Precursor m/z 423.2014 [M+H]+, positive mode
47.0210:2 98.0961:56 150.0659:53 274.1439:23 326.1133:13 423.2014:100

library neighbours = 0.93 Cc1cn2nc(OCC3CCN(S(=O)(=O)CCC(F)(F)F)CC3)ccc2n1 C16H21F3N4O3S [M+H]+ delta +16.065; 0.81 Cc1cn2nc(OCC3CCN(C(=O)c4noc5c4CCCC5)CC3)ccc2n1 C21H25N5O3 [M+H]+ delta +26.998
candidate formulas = C18H27ClN8O2 (-1.0 ppm), C11H26F4N10OS (-1.6 ppm), C23H26N4O4 (-3.0 ppm), C11H32ClFN10S2 (+3.8 ppm), C17H31ClF4N2O3 (-4.3 ppm); 67 CHNOPSFCl formulas within 5 ppm
formula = C23H26N4O4
precursor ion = C23H27N4O4+
fragments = 274.1439 C16H20NO3+; 150.0659 C7H8N3O+; 98.0961 C6H12N+
groups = amide, benzene ring, piperidine, imidazole
smiles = Cc1cn2nc(OCC3CCN(C(=O)CC4COc5ccccc5O4)CC3)ccc2n1
instrument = Orbitrap ID-X
collision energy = NCE 20
